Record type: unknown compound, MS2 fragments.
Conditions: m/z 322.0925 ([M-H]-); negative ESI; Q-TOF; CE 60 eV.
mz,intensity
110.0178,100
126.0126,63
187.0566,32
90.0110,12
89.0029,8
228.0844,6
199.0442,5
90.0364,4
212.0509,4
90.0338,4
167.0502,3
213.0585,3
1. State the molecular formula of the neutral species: C16H18FNO3S
2. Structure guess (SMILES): CCOc1cc(S(=O)(=O)Nc2ccccc2CC)ccc1F
